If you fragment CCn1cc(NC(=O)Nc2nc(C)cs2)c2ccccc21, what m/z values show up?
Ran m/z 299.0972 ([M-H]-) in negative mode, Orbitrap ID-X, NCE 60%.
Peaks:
>30%: [41.0140,113.0172]
5-30%: [57.9751,97.9937]
<5%: [40.0062,71.9907,79.0295,86.0064,130.0535]
